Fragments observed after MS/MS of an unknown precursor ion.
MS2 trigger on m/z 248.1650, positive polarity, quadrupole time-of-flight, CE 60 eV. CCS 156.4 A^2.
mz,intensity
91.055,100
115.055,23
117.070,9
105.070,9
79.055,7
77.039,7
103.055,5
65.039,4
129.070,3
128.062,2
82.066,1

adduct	[M+H]+
formula	C15H21NO2
smiles	CC(C(=O)O)N1CCCC(C)(c2ccccc2)C1
